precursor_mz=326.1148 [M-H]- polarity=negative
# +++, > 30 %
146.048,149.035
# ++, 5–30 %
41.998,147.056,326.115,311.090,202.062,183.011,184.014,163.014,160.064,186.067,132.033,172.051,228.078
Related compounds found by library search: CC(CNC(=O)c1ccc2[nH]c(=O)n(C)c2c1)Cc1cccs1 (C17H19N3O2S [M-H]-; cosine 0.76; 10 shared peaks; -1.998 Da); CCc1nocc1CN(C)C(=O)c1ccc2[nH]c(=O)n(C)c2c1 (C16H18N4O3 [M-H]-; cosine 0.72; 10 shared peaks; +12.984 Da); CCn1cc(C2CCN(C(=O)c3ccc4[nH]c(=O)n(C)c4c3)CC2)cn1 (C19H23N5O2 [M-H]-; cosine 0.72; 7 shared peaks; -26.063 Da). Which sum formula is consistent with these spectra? C17H17N3O4. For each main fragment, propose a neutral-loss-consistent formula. 311.090 C16H13N3O4-, 202.062 C10H8N3O2-, 147.056 C8H7N2O-, 146.048 C8H6N2O-, 41.998 CNO-. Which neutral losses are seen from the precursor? CH3 (a methyl radical) to 311.090. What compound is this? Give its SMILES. O=c1[nH]c2ccc(C(=O)N3CCOC(c4ccco4)C3)cc2n1C. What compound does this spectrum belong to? 6-[2-(furan-2-yl)morpholine-4-carbonyl]-1-methyl-2,3-dihydro-1H-1,3-benzodiazol-2-one. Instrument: Orbitrap ID-X. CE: NCE 60%.
